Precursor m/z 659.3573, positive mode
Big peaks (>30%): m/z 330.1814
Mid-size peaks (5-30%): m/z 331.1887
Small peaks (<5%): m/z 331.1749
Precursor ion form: [2M+H]+
Give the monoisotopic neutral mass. 329.1739
Formula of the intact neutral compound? C18H23N3O3
Q: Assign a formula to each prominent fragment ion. 330.1814 C18H24N3O3+
Instrument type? Bruker timsTOF Pro 2
Collision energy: 20 eV
Collision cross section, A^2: 272.5
